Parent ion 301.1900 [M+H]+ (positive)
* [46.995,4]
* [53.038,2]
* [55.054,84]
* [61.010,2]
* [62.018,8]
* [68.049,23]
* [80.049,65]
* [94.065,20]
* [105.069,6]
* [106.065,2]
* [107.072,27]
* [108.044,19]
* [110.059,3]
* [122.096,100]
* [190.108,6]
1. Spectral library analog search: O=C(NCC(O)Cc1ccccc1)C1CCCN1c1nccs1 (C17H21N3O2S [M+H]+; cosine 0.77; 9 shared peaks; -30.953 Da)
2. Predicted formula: C18H24N2O2
3. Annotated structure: CC(C)Oc1ccc(NC(=O)C(C(C)C)n2cccc2)cc1
4. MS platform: Orbitrap ID-X
5. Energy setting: NCE 60
